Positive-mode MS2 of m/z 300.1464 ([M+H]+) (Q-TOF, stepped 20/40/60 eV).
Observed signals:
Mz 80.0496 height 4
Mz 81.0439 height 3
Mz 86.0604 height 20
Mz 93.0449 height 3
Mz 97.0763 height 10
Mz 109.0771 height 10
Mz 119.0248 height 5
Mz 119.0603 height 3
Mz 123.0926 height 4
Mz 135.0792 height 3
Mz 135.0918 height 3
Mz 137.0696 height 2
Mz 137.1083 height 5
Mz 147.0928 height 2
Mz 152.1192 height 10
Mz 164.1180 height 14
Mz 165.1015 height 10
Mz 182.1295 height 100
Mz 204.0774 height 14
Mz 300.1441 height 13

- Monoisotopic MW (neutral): 299.1382
- Determine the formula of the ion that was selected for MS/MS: C15H18N5O2+
- Fragment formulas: 204.0774 C10H10N3O2+, 182.1295 C9H16N3O+, 165.1015 C9H13N2O+, 164.1180 C9H14N3+, 86.0604 C4H8NO+
- Ion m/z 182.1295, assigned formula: C9H16N3O+
- What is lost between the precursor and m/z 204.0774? C5H8N2
- Which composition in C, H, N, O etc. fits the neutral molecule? C15H17N5O2
- Unsaturation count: 10
- Detected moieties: amide; nitrile; pyrazole
- Structure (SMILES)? CCn1cc(C2OCCC2NC(=O)c2cc(C#N)c[nH]2)cn1
